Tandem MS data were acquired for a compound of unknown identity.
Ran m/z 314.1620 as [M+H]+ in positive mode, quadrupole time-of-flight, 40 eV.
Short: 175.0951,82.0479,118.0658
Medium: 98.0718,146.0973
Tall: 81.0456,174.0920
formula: C16H19N5O2
smiles: O=C(NCc1cccc(N2CCCC2=O)c1)NCc1cc[nH]n1
